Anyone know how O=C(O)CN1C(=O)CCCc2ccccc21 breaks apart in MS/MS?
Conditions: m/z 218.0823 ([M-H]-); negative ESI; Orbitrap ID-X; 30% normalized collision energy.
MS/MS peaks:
ProductMz: 116.0503 130.0659 144.0815 146.0973 156.0814 172.0765 174.0920 218.0819
relative abundance: 49.1 52.5 25.8 13.6 10.1 13.1 100.0 10.3
label: [C8H6N-] [C9H8N-] [C10H10N-] [C10H12N-] [C11H10N-] [C11H10NO-] [C11H12NO-] [C12H12NO3-]
